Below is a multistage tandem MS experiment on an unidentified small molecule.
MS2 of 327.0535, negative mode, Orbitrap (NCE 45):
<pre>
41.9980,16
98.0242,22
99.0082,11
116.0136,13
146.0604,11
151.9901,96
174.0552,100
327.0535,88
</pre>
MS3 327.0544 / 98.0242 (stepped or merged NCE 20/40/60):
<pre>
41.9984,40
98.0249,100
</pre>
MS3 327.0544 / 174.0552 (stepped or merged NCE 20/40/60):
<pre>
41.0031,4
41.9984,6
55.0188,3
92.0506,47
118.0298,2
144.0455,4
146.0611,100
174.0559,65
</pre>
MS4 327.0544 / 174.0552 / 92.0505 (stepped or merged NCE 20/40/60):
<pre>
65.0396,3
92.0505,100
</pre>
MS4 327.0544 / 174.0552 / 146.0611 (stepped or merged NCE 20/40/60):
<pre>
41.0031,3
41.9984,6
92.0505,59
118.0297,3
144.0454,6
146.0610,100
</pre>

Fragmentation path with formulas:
C17H12ClN2O3-, minus C13H8ClNO gives C4H4NO2-
C17H12ClN2O3-, minus C7H4ClNO gives C10H8NO2-, minus C4H2O2 gives C6H6N-
C17H12ClN2O3-, minus C7H4ClNO gives C10H8NO2-, minus CO gives C9H8NO-
Adduct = [M-H]-
Formula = C17H13ClN2O3
Smiles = O=C(Nc1ccc(Cl)cc1)c1ccc(N2C(=O)CCC2=O)cc1
